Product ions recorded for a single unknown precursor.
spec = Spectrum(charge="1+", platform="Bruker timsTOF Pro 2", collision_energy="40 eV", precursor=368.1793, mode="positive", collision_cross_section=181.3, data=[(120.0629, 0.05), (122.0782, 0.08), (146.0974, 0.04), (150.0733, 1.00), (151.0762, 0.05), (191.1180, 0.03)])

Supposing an [M+H]+ ion, M works out to 368.1793 - 1.0073 = 367.1720 Da.
Accurate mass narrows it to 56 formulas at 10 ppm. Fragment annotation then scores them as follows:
C13H21N9O4 +1.0 ppm, 100%
C16H28F2NO4P -1.0 ppm, 100%
C17H28ClF2NO3 -1.5 ppm, 100%
C10H22FN9O5 -2.1 ppm, 100%
C18H23F2N3O3 +3.5 ppm, 100%
Fragment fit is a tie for C18H23F2N3O3 and C13H21N9O4. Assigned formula C18H23F2N3O3 (+3.5 ppm, RDBE 8).
Taking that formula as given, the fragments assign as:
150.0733 C6H10F2NO+, loss of C12H14N2O2
122.0782 C5H10F2N+, loss of C13H14N2O3
120.0629 C5H8F2N+, loss of C13H16N2O3
Possible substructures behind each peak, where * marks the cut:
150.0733 *C1COCCN1CC(F)F
Our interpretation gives 4-(2,2-difluoroethyl)-N-(2-oxo-1-phenylpiperidin-3-yl)morpholine-3-carboxamide (C18H23F2N3O3): O=C(NC1CCCN(c2ccccc2)C1=O)C1COCCN1CC(F)F
